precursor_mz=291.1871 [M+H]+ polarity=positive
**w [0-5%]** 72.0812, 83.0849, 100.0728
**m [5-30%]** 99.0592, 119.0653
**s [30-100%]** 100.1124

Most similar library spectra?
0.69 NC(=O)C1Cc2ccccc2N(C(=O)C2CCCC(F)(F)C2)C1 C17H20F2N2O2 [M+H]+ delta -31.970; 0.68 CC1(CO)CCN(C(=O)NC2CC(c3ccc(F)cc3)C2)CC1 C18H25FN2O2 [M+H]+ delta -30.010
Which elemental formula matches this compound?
C14H24F2N2O2
Major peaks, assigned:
119.0653 C6H9F2+, 100.1124 C6H14N+, 99.0592 C6H8F+
Which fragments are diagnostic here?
72.0812 = valine immonium
Structural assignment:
CCC(NC(=O)C1CCC(F)(F)CC1)(C(N)=O)C(C)C
Instrument:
Bruker timsTOF Pro 2
Collision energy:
40 eV
CCS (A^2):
166.1
